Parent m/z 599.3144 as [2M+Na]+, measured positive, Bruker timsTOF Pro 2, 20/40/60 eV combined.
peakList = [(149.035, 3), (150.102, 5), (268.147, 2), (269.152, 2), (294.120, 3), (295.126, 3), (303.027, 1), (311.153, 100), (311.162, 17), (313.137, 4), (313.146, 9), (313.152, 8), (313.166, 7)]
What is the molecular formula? C12H24N4O2S. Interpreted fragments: 150.102 C8H12N3+. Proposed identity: [1-(2,4-dimethylpiperazin-1-yl)-4-(methylsulfanyl)-1-oxobutan-2-yl]urea. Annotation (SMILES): C1(C)CN(C)CCN1C(=O)C(CCSC)NC(N)=O.
